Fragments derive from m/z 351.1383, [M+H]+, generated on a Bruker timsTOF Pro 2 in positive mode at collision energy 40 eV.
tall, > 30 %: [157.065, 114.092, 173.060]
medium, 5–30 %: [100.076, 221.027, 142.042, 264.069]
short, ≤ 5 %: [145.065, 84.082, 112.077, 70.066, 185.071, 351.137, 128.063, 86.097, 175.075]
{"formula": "C17H22N2O4S", "diagnostic_ions": "100.076 = methylene-morpholinium", "smiles": "COc1ccc2cc(S(=O)(=O)NCCN3CCOCC3)ccc2c1"}
